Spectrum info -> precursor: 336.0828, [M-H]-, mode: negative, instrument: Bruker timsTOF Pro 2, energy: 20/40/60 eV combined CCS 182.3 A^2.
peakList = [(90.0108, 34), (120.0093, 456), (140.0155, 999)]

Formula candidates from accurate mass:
C15H16FN3O3S (+1.3 ppm), C13H18F3N3S2 (+1.9 ppm), C16H9F2N7 (+3.9 ppm), C10H22F2NO5PS (-7.0 ppm), C8H21FN3O6PS (+8.3 ppm); 82 CHNOPSFCl formulas within 10 ppm
Give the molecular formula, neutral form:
C15H16FN3O3S
What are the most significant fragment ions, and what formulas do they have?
140.0155 C6H3FNO2-; 120.0093 C6H2NO2-
Double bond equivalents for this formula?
9
What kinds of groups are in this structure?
amide, nitro, benzene ring, thiazole, aryl fluoride
Which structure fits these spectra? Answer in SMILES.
CCc1nc(CCNC(=O)c2ccc([N+](=O)[O-])cc2F)sc1C
